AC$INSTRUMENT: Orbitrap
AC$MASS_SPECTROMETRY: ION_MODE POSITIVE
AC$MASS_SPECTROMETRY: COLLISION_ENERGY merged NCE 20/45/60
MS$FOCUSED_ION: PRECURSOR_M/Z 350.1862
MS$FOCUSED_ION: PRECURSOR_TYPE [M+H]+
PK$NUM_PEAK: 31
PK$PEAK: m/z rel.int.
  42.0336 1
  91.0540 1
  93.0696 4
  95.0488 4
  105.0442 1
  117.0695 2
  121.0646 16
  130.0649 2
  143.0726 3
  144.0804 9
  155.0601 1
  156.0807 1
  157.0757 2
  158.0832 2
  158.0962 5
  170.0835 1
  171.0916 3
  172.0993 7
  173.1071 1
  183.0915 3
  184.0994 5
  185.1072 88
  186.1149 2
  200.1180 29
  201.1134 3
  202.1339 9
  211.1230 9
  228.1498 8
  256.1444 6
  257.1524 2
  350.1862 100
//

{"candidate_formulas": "C21H23N3O2 (-0.3 ppm), C11H21F2N9O2 (+0.8 ppm), C18H27ClF3N (+1.5 ppm), C15H28ClF4NO (-1.8 ppm), C10H25F2N5O6 (+4.7 ppm); 19 CHNOPSFCl formulas within 5 ppm", "formula": "C21H23N3O2", "smiles": "CC(Oc1ccccc1)C(=O)NCCc1ccc(-c2cnn(C)c2)cc1"}
